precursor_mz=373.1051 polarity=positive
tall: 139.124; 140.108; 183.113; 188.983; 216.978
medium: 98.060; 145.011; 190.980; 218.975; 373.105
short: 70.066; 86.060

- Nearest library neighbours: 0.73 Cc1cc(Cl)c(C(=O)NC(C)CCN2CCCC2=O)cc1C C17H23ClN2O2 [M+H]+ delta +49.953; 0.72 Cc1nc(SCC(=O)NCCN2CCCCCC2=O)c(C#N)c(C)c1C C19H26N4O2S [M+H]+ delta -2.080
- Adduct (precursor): [M+H]+
- Possible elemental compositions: C13H26Cl2N4S2 (+0.6 ppm), C19H20N2O2S2 (+3.2 ppm), C14H18FN4O5P (-5.5 ppm), C16H22ClN2O4P (-7.4 ppm); 145 CHNOPSFCl formulas within 10 ppm
- Composition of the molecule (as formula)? C19H20N2O2S2
- Substructure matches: amide; lactam; benzene ring; thiophene
- SMILES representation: CC(CNC(=O)c1cc2sc3ccccc3c2s1)CN1CCCC1=O
- Instrument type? Bruker timsTOF Pro 2
- CE: stepped 20/40/60 eV
- Collision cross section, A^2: 191.3
